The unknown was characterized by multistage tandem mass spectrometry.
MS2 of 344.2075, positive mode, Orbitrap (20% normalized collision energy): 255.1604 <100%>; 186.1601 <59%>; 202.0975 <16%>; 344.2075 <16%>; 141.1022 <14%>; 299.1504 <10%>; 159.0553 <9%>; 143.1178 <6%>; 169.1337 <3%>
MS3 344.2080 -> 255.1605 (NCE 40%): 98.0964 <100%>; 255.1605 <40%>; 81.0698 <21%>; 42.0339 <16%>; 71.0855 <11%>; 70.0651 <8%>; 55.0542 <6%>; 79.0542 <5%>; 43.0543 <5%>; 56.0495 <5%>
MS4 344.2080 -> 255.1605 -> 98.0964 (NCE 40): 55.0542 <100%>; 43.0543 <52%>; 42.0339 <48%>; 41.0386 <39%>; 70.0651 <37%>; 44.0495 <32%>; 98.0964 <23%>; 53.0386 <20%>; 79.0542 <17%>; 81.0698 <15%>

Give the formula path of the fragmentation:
C18H26N5O2+ -(C3H7NO2)-> C15H19N4+ -(C9H7N3)-> C6H12N+
1. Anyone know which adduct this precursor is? [M+H]+
2. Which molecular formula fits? C18H25N5O2
3. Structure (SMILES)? CN(C)C(=O)N1CCN(C(=O)Cc2[nH]nc3ccccc23)C(C)(C)C1
